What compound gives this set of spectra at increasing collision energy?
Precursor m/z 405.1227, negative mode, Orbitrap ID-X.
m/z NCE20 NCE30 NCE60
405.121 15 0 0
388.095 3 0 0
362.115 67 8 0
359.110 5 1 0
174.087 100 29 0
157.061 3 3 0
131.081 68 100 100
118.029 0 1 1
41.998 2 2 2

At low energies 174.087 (C6H12N3O3-) dominates the spectrum; 131.081 (C5H11N2O2-) does so at high energies.
Ion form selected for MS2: [M-H]-
Propose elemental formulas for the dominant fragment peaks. 362.115 C17H20N3O4S-, 174.087 C6H12N3O3-, 131.081 C5H11N2O2-
Provide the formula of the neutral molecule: C18H22N4O5S
Report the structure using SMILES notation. COc1ccccc1-c1nc(CC(=O)NC(CCCNC(N)=O)C(=O)O)cs1
